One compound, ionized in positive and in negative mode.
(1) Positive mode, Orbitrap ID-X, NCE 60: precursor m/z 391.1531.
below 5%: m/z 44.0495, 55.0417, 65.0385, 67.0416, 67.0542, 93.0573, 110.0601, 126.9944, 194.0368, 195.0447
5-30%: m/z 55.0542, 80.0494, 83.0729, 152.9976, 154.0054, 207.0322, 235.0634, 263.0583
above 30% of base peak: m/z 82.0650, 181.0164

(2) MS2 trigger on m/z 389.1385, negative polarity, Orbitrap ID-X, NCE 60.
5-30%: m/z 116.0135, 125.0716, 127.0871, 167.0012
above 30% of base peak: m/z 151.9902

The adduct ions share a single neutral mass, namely 390.1458 from 391.1531 as [M+H]+, 390.1458 from 389.1385 as [M-H]-.
Which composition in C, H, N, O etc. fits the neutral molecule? C19H23ClN4O3
Which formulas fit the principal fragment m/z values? from the [M+H]+ precursor, 235.0634 C12H12ClN2O+, 181.0164 C8H6ClN2O+, 154.0054 C7H5ClNO+, 83.0729 C5H9N+, 82.0650 C5H8N+
Translate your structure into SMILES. CN(CC(=O)NC1CC1)C(=O)C1CCN(c2noc3ccc(Cl)cc23)CC1
